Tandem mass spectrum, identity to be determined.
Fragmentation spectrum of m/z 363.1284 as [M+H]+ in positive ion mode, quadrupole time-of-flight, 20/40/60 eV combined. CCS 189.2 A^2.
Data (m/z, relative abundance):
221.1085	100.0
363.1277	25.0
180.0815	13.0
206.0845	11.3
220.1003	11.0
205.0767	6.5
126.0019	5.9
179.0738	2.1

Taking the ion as [M+H]+, the neutral mass is 363.1284 - 1.0073 = 362.1211 Da.
Formula: C20H18N4OS, +2.7 ppm, RDBE 14 (one of 106 candidates at 10 ppm).
Product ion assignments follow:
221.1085 C15H13N2+, loss of C5H6N2OS
220.1003 C15H12N2+, loss of C5H7N2OS
206.0845 C14H10N2+, loss of C6H9N2OS
205.0767 C14H9N2+, loss of C6H10N2OS
126.0019 C5H4NOS+, loss of C15H15N3
Each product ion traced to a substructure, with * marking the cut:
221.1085 *C(c1ccccc1)c1nc2ccccc2n1C
220.1003 *C(c1ccccc1)c1nc2ccccc2n1C
206.0845 *C(c1ccccc1)c1nc2ccccc2n1*
205.0767 *C(c1ccccc1)c1nc2ccccc2n1*
The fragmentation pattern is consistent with Cc1nc(C(=O)NC(c2ccccc2)c2nc3ccccc3n2C)cs1, formula C20H18N4OS.
Be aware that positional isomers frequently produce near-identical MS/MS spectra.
